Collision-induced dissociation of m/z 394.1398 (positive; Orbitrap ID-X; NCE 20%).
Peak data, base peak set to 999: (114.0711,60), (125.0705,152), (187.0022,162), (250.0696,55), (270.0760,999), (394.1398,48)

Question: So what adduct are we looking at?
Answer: [M+H]+
Question: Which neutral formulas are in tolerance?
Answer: C19H21F2N3O2S (+0.7 ppm), C14H25ClN5O4P (-1.9 ppm), C14H16FN9O4 (+4.1 ppm), C14H30ClFNO4PS (+5.0 ppm); 69 CHNOPSFCl formulas within 5 ppm
Question: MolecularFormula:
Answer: C19H21F2N3O2S
Question: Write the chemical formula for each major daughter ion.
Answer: 270.0760 C13H14F2NOS+; 250.0696 C13H13FNOS+; 187.0022 C8H5F2OS+; 125.0705 C6H9N2O+
Question: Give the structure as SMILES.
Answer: Cc1cc(OC2CCCN(C(=O)c3ccccc3SC(F)F)C2)nc(C)n1
